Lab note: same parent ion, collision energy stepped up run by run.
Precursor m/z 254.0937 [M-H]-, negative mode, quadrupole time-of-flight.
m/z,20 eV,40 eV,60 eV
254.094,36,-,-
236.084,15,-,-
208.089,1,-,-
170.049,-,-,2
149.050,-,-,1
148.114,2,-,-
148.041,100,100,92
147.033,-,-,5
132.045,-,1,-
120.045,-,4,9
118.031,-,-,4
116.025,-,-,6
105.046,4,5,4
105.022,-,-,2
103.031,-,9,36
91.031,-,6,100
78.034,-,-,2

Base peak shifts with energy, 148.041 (C8H6NO2-) first, then 91.031 (C5H3N2-) at the top of the ramp.
What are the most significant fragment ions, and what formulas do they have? 236.084 C14H10N3O-; 148.041 C8H6NO2-; 103.031 C6H3N2-; 91.031 C5H3N2-. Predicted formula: C14H13N3O2. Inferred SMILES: Cc1cccc(O)c1NC(=O)c1cc(C#N)cn1C.
